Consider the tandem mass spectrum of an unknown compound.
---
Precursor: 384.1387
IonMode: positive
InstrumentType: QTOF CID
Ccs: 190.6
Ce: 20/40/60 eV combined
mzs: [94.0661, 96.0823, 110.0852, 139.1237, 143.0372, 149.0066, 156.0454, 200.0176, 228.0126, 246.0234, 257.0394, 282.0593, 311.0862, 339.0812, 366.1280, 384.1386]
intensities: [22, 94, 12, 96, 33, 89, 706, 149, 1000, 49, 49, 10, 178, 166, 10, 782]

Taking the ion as [M+H]+, the neutral mass is 384.1387 - 1.0073 = 383.1314 Da.
The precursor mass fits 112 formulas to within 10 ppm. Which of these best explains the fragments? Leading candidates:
C11H23FN7O3PS +2.5 ppm, 90%
C20H21N3O3S +2.8 ppm, 95%
C12H17N9O6 +3.2 ppm, 92%
Fragment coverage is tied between C20H21N3O3S and C12H17N9O6; the assignment is C20H21N3O3S (+2.8 ppm, RDBE 12).
Sub-formulas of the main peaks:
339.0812 C18H15N2O3S+, loss of dimethylamine or ethylamine (C2H7N)
311.0862 C17H15N2O2S+, loss of C3H7NO
257.0394 C13H9N2O2S+, loss of C7H13NO
228.0126 C12H6NO2S+, loss of C8H16N2O
200.0176 C11H6NOS+, loss of C9H16N2O2
139.1237 C8H15N2+, loss of C12H7NO3S
96.0823 C6H10N+, loss of C14H12N2O3S
So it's CCNC(=O)C1CCN(C(=O)c2csc(-c3cc4ccccc4o3)n2)CC1, which fits C20H21N3O3S.
